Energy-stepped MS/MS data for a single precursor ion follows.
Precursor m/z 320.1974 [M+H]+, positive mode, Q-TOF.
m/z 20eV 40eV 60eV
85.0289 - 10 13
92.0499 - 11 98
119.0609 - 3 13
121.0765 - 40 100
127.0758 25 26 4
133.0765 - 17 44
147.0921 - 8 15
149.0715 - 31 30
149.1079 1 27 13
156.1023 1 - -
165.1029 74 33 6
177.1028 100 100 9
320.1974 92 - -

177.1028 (C10H13N2O+) dominates at low energy and 121.0765 (C7H9N2+) at high energy.
fragments	177.1028 C10H13N2O+, 165.1029 C9H13N2O+, 149.1079 C9H13N2+, 149.0715 C8H9N2O+, 147.0921 C9H11N2+, 133.0765 C8H9N2+, 127.0758 C7H11O2+, 121.0765 C7H9N2+
formula	C17H25N3O3
smiles	N(Cc1cccnc1N1CCOCC1)C(=O)CCC1CCCO1
